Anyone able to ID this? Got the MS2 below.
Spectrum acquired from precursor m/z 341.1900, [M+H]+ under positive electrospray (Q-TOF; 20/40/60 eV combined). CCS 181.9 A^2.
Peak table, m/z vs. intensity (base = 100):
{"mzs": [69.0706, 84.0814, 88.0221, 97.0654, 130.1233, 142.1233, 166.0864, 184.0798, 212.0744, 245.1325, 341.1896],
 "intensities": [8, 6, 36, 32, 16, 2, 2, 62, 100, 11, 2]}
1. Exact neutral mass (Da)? 340.1821
2. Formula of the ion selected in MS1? C17H29N2O3S+
3. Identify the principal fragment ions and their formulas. 245.1325 C11H21N2O2S+, 212.0744 C10H14NO2S+, 184.0798 C9H14NOS+, 130.1233 C7H16NO+, 97.0654 C6H9O+, 88.0221 C3H6NS+, 84.0814 C5H10N+, 69.0706 C5H9+
4. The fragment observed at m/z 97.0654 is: C6H9O+
5. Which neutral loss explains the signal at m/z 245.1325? C6H8O
6. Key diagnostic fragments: 84.0814 = tetrahydropyridinium (piperidine type)
7. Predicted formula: C17H28N2O3S
8. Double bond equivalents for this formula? 5
9. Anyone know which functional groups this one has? amide; thioether; piperidine
10. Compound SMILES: CCOC1CCN(C(=O)C2CSCN2C(=O)C2CCCC2)CC1
